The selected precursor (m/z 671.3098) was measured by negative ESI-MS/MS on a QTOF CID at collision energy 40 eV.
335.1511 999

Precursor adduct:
[2M-H]-
What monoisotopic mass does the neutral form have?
336.1586
Formula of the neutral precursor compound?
C19H20N4O2
Formula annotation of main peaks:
335.1511 C19H19N4O2-
